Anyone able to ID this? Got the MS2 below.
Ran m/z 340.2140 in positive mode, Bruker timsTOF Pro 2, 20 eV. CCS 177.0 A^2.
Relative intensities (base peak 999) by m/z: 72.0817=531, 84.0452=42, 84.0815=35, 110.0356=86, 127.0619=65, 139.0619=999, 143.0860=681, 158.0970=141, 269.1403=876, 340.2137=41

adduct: [M+H]+
fragments: 269.1403 C15H17N4O+; 158.0970 C11H12N+; 143.0860 C11H11+; 139.0619 C5H7N4O+; 72.0817 C4H10N+
formula: C19H25N5O
rdbe: 10
groups: amide; tertiary amine; benzene ring; piperidine; pyrrolidine
smiles: Cn1cc(C(=O)N2CCC(c3ccccc3)(N3CCCC3)CC2)nn1
